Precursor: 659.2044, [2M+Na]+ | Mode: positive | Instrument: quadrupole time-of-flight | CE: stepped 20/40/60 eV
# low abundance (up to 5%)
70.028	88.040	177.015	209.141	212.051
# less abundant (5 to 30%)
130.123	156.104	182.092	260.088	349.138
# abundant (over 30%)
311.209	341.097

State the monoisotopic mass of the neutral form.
318.1072
Which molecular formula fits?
C13H22N2O3S2
Peak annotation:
341.097 C13H22N2NaO3S2+
Proposed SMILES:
CC(C)N(C)S(=O)(=O)N1CC(CO)C(c2ccsc2)C1
